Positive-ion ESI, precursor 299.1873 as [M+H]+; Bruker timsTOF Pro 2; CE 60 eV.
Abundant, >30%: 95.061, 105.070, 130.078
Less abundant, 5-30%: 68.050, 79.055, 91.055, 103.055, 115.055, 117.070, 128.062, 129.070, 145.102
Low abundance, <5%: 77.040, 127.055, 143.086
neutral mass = 298.1794
fragments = 145.102 C11H13+, 130.078 C10H10+, 129.070 C10H9+, 128.062 C10H8+, 117.070 C9H9+, 115.055 C9H7+, 105.070 C8H9+, 95.061 C5H7N2+
diagnostic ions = 91.055 = benzyl/tropylium
formula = C17H22N4O
smiles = Cc1ccc2c(c1)C(NC(=O)NCc1cn(C)cn1)C(C)C2
name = rac-3-[(1R,2S)-2,6-dimethyl-2,3-dihydro-1H-inden-1-yl]-1-[(1-methyl-1H-imidazol-4-yl)methyl]urea
